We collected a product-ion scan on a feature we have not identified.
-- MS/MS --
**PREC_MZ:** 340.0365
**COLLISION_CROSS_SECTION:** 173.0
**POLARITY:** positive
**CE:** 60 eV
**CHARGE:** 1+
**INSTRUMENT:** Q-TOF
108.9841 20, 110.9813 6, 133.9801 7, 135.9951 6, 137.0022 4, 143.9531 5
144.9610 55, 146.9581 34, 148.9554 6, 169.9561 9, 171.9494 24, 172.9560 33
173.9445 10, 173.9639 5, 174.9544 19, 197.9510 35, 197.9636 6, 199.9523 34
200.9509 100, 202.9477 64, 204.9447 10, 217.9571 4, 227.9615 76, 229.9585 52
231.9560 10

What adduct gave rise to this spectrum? [M+H]+. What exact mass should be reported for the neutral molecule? 339.0290. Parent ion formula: C13H12Cl2N5O2+. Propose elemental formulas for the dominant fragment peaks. 227.9615 C9H4Cl2NO2+; 200.9509 C8H3Cl2O2+; 144.9610 C6H3Cl2+. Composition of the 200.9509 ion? C8H3Cl2O2+. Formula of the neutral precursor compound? C13H11Cl2N5O2. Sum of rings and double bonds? 10. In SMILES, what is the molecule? O=C1c2cc(Cl)c(Cl)cc2C(=O)N1Cc1nnnn1CCC.
